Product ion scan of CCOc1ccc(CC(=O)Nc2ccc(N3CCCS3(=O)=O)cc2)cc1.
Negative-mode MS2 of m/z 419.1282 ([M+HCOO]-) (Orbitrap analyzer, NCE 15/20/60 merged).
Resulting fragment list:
<peak_mz>373.122 309.160 307.144 173.072 106.042 94.980 64.970 63.962 44.998</peak_mz>
<h>100 6 3 10 14 4 5 95 47</h>
<assignment>"C19H21N2O4S-" "C19H21N2O2-" "C19H19N2O2-" "C10H9N2O-" "C7H6O-" "" "HO2S-" "O2S-" ""</assignment>
